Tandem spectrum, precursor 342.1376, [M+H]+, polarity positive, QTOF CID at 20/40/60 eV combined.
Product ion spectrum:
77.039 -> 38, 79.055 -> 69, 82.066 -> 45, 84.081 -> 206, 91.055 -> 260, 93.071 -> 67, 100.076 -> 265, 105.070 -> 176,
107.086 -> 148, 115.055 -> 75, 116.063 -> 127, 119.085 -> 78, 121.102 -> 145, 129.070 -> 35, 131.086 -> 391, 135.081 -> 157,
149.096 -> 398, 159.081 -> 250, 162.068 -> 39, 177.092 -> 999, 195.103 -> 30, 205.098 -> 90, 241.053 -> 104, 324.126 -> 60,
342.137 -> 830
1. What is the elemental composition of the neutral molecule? C16H23NO5S
2. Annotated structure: Cc1cc(C)c(S(=O)(=O)N2CCC(O)C2C)c(C)c1CC(=O)O
